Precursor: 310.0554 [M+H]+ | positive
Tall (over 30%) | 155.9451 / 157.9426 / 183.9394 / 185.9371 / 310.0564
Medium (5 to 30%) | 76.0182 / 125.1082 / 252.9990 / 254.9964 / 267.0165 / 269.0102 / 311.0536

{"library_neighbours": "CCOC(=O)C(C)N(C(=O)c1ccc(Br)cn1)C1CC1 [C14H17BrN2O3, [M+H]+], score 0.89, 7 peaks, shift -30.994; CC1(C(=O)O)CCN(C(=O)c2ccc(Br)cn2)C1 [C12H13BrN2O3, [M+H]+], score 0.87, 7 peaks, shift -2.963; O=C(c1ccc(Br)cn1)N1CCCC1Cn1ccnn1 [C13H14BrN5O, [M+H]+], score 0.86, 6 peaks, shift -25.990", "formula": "C13H16BrN3O", "smiles": "O=C(c1cncc(Br)c1)N1CCN(C2CC2)CC1", "instrument": "Bruker timsTOF Pro 2", "collision_energy": "20/40/60 eV combined", "ccs": "169.7"}
